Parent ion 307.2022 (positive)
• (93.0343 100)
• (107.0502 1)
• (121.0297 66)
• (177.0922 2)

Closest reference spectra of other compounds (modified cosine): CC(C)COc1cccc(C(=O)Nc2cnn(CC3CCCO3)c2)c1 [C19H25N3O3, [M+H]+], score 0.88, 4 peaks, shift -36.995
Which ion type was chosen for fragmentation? [M+H]+
State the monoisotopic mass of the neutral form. 306.1943
Which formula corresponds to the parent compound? C17H26N2O3
Assign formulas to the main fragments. 121.0297 C7H5O2+; 93.0343 C6H5O+
How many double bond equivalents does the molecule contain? 6
Can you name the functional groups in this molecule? amide, alcohol, tertiary amine, benzene ring, pyrrolidine
Output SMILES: N1(C(=O)c2cccc(OCC(C)C)c2)CC(O)C(N(C)C)C1
Which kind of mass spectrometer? Bruker timsTOF Pro 2
CE: 60 eV
Collision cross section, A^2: 182.1
